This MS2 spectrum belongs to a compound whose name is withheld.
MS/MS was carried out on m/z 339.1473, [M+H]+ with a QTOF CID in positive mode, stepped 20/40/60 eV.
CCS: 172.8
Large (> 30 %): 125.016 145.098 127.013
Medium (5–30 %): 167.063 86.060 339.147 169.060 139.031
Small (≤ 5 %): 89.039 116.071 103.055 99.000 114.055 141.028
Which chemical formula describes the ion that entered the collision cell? C17H24ClN2O3+. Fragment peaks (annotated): 167.063 C10H12Cl+; 145.098 C6H13N2O2+; 125.016 C7H6Cl+; 116.071 C5H10NO2+; 89.039 C7H5+; 86.060 C4H8NO+. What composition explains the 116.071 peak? C5H10NO2+. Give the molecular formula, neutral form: C17H23ClN2O3. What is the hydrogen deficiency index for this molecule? 7. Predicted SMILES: CNC(=O)C1CN(C(=O)C(c2cccc(Cl)c2)C(C)C)CCO1.
